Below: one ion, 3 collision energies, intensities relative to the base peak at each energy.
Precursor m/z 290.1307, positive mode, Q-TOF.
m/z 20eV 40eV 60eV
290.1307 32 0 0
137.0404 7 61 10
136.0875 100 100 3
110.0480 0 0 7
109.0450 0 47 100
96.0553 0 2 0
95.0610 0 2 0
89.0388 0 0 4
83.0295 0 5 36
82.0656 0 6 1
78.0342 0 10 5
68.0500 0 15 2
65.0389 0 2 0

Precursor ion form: [M+H]+
Formula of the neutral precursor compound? C15H16FN3O2
Which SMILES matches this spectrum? c1c(C)cc(F)cc1C(=O)OCc1nnc(C)n1C1CC1
